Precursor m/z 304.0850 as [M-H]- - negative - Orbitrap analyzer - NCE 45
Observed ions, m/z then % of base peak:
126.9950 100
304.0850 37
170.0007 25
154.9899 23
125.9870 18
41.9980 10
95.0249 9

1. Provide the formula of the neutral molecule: C15H16ClN3O2
2. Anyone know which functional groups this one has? amide; phenol; benzene ring; pyrazole; aryl chloride
3. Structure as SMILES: Cn1ncc2c1CCCN(C(=O)c1ccc(Cl)cc1O)C2
